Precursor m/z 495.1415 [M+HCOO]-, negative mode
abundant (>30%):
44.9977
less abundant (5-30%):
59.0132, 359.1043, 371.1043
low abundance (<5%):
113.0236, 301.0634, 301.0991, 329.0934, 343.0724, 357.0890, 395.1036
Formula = C23H27ClO7
Class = Carbohydrates and carbohydrate conjugates
Smiles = OCC1OC(c2ccc(Cl)c(Cc3ccc(OC4CCOC4)cc3)c2)C(O)C(O)C1O
Name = Empagliflozin
Instrument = Orbitrap ID-X
Collision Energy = NCE 30
